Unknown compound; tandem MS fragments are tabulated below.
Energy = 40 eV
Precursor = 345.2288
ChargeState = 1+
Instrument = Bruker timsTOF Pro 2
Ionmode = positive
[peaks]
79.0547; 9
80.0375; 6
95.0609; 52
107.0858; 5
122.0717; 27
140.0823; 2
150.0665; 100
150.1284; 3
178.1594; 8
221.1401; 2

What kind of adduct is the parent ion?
[M+H]+
Anyone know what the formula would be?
C19H28N4O2
Structure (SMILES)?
CN(C)c1cnc(C(=O)N2CC(C)(C)OC3(CC4CCC3C4)C2)cn1
